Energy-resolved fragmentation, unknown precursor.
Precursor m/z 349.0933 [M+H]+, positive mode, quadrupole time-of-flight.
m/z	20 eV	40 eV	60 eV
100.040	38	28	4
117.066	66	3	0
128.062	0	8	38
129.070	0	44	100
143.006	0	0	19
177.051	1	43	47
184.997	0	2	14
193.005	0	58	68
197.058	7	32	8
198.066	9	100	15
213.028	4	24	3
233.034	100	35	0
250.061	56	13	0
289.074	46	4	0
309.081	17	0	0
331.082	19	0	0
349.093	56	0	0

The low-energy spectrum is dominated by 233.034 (C11H9ClF3+), the high-energy spectrum by 129.070 (C10H9+).
Which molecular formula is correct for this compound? C15H16ClF3N2O2
What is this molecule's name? N'-({1-[2-chloro-5-(trifluoromethyl)phenyl]cyclopropyl}methyl)-N-methylpropanediamide
SMILES: C(=O)(CC(=O)NCC1(c2cc(C(F)(F)F)ccc2Cl)CC1)NC
